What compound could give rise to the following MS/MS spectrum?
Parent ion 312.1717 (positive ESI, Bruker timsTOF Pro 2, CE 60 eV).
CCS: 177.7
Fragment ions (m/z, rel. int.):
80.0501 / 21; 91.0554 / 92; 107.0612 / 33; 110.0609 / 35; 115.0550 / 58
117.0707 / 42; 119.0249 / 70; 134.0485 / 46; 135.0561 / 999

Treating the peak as [M+H]+ leaves a neutral of 312.1717 - 1.0073 = 311.1644 Da.
Within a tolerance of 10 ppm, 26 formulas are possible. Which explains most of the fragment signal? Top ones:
C15H22FN3O3 -0.3 ppm, 93%
C18H21N3O2 +3.4 ppm, 93%
C15H25N3O2S -7.5 ppm, 93%
Coverage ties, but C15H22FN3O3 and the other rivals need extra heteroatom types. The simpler C18H21N3O2 is right (+3.4 ppm; RDBE 10).
Explaining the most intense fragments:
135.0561 C7H7N2O+, loss of C11H15NO
134.0485 C7H6N2O+, loss of C11H16NO
119.0249 C6H3N2O+, loss of C12H19NO
115.0550 C9H7+, loss of C9H15N3O2
91.0554 C7H7+, loss of C11H15N3O2; benzyl/tropylium
Answer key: 2-benzyl-N-(2-methylpyridin-4-yl)morpholine-4-carboxamide (C18H21N3O2); SMILES Cc1cc(NC(=O)N2CCOC(Cc3ccccc3)C2)ccn1
Stereoisomers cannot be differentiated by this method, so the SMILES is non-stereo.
